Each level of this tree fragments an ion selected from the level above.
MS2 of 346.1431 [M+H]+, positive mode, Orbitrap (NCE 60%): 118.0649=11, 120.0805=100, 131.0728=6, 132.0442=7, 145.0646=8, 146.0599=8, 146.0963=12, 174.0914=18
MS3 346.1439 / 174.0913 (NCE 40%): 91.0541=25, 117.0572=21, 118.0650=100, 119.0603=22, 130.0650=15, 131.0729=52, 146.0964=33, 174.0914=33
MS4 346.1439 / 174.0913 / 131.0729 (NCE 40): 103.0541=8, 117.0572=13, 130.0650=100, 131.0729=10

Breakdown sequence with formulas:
C22H20NO3+, minus C11H8O2 gives C11H12NO+, minus C2H3O gives C9H9N+
What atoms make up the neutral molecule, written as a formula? C22H19NO3. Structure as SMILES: Cc1ccc(N2CC(C(=O)Oc3cccc4ccccc34)CC2=O)cc1.
